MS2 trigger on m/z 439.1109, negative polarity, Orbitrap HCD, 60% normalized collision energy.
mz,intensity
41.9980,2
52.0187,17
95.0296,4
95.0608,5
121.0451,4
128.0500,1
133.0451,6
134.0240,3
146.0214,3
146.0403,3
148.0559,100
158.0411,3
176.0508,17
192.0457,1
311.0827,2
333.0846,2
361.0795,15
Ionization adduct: [M+HCOO]-
Elemental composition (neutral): C19H17F3N2O4
Fragment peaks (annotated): 361.0795 C18H12F3N2O3-, 148.0559 C9H7FN-, 52.0187 C3H2N-
RDBE: 11
Assigned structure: c1ccc(NC(=O)C2c3cc(F)ccc3CCN2C(=O)OC)cc1OC(F)F
